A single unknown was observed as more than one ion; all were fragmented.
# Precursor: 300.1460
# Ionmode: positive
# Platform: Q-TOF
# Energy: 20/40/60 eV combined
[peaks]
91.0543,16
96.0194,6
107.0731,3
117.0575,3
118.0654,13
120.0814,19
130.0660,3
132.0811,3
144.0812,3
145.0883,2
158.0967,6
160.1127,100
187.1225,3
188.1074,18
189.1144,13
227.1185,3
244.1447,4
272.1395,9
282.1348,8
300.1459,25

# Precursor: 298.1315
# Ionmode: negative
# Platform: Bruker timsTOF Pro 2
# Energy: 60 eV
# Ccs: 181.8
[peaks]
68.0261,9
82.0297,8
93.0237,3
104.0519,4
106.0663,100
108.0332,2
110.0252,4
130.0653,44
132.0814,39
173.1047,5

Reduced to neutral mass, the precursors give 299.1387 from 300.1460 as [M+H]+; 299.1388 from 298.1315 as [M-H]-.
{"formula": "C15H17N5O2", "fragments": "from the [M-H]- precursor, 132.0814 C9H10N-; 130.0653 C9H8N-; 106.0663 C7H8N-; 82.0297 C4H4NO-; 68.0261 C2H2N3-", "smiles": "Cc1ccc(N2CCCC(NC(=O)c3c[nH]nn3)C2=O)cc1", "name": "N-[1-(4-methylphenyl)-2-oxopiperidin-3-yl]-1H-1,2,3-triazole-4-carboxamide"}
